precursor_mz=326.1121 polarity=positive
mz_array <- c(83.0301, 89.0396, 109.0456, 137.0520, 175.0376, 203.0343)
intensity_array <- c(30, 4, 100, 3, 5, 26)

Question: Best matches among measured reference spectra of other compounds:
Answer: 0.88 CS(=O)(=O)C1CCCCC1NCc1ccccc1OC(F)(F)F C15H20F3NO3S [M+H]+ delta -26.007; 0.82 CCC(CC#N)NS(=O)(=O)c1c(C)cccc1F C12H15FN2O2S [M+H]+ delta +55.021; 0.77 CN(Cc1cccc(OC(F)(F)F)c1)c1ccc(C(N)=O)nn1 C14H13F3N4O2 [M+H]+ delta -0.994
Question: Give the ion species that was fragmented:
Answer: [M+H]+
Question: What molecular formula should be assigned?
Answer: C15H14F3N3O2
Question: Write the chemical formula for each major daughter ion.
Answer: 175.0376 C8H6F3O+
Question: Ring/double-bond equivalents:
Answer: 9
Question: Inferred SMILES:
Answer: Cc1cc(C(=O)N2CCCc3n[nH]cc32)ccc1OC(F)(F)F
Question: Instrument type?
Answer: Bruker timsTOF Pro 2
Question: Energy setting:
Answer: 60 eV
Question: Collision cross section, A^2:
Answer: 180.9
